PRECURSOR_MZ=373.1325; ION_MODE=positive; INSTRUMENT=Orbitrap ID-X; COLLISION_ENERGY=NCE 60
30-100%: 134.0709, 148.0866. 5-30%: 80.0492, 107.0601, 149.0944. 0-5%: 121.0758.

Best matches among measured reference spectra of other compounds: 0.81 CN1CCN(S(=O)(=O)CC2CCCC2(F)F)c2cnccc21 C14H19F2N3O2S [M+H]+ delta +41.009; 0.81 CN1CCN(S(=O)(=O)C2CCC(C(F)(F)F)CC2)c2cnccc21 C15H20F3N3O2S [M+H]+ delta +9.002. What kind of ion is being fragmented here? [M+H]+. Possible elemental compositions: C18H20N4O3S (-1.0 ppm), C15H18F2N4O5 (+1.9 ppm), C10H19ClF2N8O3 (+4.2 ppm), C12H25ClN4O5S (+4.9 ppm); 55 CHNOPSFCl formulas within 5 ppm. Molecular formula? C18H20N4O3S. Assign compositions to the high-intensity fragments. 149.0944 C8H11N3+, 148.0866 C8H10N3+, 134.0709 C7H8N3+. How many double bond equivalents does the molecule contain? 11. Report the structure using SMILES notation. c1cc2c(cc1S(=O)(=O)Nc1cnc(C)nc1C1CC1)CCCC(=O)N2.
